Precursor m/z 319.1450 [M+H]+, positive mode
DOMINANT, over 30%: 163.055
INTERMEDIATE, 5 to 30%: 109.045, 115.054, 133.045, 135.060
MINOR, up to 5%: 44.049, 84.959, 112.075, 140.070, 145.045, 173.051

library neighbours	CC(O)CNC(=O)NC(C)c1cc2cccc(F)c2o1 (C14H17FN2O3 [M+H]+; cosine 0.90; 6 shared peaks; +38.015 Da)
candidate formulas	C17H19FN2O3 (-0.8 ppm), C14H23ClF4O (+1.2 ppm), C18H23O3P (-2.4 ppm), C10H19FN8OS (-2.9 ppm), C19H23ClO2 (-2.9 ppm); 23 CHNOPSFCl formulas within 5 ppm
formula	C17H19FN2O3
fragments	163.055 C10H8FO+; 135.060 C9H8F+; 133.045 C9H6F+; 115.054 C9H7+; 109.045 C7H6F+
diagnostic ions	109.045 = fluorobenzyl
groups	amide, lactam, benzene ring, furan, aryl fluoride
smiles	Cc1c(CNC(=O)C2CCN(C)C(=O)C2)oc2ccc(F)cc12
name	N-[(5-fluoro-3-methyl-1-benzofuran-2-yl)methyl]-1-methyl-2-oxopiperidine-4-carboxamide
instrument	Orbitrap ID-X
collision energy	60% (normalized)
